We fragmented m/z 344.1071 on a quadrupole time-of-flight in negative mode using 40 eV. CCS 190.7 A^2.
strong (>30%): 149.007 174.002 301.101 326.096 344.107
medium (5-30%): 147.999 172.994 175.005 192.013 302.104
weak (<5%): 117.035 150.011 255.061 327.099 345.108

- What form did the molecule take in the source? [M-H]-
- Annotate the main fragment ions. 326.096 C17H16N3O2S-, 301.101 C16H17N2O2S-, 174.002 C9H4NOS-, 172.994 C9H3NOS-
- formula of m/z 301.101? C16H17N2O2S-
- What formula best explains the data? C17H19N3O3S
- Which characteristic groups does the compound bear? amide, phenol, benzene ring, piperidine, thiazole
- Library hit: 5-[2-(1-acetylpiperidin-3-yl)-1,3-thiazol-4-yl]-2-hydroxybenzamide
- SMILES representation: C1C(c2nc(-c3ccc(O)c(C(N)=O)c3)cs2)CCCN1C(C)=O
